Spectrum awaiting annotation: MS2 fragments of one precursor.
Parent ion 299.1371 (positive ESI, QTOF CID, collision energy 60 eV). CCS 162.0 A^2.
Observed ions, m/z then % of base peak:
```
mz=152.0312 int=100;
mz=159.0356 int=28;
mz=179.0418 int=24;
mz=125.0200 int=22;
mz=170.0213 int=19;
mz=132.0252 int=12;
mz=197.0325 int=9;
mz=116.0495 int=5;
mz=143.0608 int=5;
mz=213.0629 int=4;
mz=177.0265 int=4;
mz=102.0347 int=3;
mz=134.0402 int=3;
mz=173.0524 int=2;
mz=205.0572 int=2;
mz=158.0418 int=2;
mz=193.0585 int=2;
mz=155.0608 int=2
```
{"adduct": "[M+H]+", "formula": "C15H17F3N2O", "groups": "alcohol, aniline nitrogen, nitrile, benzene ring, piperidine, trifluoromethyl", "smiles": "CC1(CO)CCN(c2cc(C#N)ccc2C(F)(F)F)CC1"}
